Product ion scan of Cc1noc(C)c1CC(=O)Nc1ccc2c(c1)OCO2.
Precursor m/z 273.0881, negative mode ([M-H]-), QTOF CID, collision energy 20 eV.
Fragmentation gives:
Big peaks (> 30 %): m/z 273.088 [C14H13N2O4-] / 110.061 [C6H8NO-]
Mid-size peaks (5–30 %): m/z 134.025 [C7H4NO2-] / 162.019 [C8H4NO3-] / 245.093 [C13H13N2O3-] / 136.039 [C7H6NO2-]
Small peaks (≤ 5 %): m/z 118.030 [C7H4NO-] / 92.050 [C6H6N-] / 69.035 / 227.083 [C13H11N2O2-] / 204.066 / 244.087 [C13H12N2O3-]
CCS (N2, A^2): 165.7
